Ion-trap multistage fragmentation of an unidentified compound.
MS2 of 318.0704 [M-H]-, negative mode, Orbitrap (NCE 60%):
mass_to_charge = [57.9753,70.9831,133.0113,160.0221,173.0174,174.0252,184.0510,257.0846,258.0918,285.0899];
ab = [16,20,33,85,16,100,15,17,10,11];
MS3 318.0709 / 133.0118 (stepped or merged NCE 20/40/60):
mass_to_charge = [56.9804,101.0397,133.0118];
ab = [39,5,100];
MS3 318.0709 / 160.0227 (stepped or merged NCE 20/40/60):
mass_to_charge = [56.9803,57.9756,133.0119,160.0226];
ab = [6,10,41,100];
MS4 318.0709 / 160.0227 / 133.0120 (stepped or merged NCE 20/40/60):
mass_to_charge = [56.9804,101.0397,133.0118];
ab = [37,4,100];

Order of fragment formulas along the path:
C18H12N3OS-, minus C9H6N2O gives C9H6NS-, minus CHN gives C8H5S-
formula	C18H13N3OS
smiles	O=c1cc(-c2ccccc2)[nH]n1-c1nc(-c2ccccc2)cs1
